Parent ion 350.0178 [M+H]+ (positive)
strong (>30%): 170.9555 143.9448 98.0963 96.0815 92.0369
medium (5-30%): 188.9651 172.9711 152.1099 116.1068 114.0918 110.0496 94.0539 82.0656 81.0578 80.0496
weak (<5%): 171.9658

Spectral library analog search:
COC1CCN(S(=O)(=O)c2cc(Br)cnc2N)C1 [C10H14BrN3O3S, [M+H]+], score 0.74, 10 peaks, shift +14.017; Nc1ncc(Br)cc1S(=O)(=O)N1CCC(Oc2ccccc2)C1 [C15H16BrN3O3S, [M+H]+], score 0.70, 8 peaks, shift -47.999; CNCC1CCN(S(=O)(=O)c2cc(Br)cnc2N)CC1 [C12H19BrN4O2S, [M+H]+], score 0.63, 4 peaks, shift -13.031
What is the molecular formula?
C11H16BrN3O3S
Ion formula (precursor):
C11H17BrN3O3S+
Key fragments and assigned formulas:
170.9555 C5H4BrN2+, 96.0815 C6H10N+, 92.0369 C5H4N2+
Single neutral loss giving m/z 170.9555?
C6H13NO3S
Identify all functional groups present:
alcohol, sulfonamide, pyridine, pyrrolidine, aryl bromide
Translate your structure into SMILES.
c1(Br)cnc(N)c(S(=O)(=O)N2CC(C)C(CO)C2)c1
Instrument:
Bruker timsTOF Pro 2
Energy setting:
60 eV
Collision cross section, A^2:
193.2
